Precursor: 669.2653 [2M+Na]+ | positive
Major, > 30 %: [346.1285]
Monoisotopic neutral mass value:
323.1382
Top-ranked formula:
C17H17N5O2
Annotate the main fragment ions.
346.1285 C17H17N5NaO2+
Instrument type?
Bruker timsTOF Pro 2
Collision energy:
20 eV
CCS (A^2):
258.9
